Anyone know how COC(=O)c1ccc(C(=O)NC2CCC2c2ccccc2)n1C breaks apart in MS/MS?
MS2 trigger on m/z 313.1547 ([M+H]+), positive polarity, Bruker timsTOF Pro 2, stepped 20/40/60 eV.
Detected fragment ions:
tall, >30%: 166.0503 [C8H8NO3+]
medium, 5-30%: 91.0547 [C7H7+] 105.0704 [C8H9+] 116.0622 [C9H8+] 131.0861 [C10H11+] 140.0713 [C7H10NO2+] 313.1553 [C18H21N2O3+]
short, <5%: 77.0391 [C6H5+] 103.0546 [C8H7+] 108.0449 [C6H6NO+] 115.0546 [C9H7+] 129.0703 [C10H9+]
Ion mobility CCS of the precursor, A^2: 173.9
